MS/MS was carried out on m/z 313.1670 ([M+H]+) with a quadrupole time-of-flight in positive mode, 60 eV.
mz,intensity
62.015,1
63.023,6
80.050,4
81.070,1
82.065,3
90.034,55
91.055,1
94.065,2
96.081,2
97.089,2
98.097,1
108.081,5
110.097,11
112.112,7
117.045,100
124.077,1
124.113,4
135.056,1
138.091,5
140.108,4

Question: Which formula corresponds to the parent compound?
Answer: C17H20N4O2
Question: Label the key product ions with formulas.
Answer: 140.108 C8H14NO+, 138.091 C8H12NO+, 117.045 C7H5N2+, 112.112 C7H14N+, 110.097 C7H12N+, 108.081 C7H10N+, 90.034 C6H4N+, 63.023 C5H3+
Question: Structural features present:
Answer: amide, lactam, nitrile, pyridine, pyrrolidine
Question: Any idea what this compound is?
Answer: 2-methyl-6-{7-methyl-6-oxo-2,7-diazaspiro[4.5]decane-2-carbonyl}pyridine-3-carbonitrile
Question: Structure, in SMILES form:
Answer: C1CC2(CCCN(C)C2=O)CN1C(=O)c1ccc(C#N)c(C)n1
